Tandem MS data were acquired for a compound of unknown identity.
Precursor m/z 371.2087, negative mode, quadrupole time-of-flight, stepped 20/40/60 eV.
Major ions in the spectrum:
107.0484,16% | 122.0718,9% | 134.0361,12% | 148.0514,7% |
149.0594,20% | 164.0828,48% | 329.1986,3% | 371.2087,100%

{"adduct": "[M-H]-", "formula": "C20H28N4O3", "smiles": "CC(=O)N(C)c1ccc(NC(=O)N2CC3(CCC3)C2C2CCOCC2)cn1", "name": "N-[6-(N-methylacetamido)pyridin-3-yl]-1-(oxan-4-yl)-2-azaspiro[3.3]heptane-2-carboxamide"}
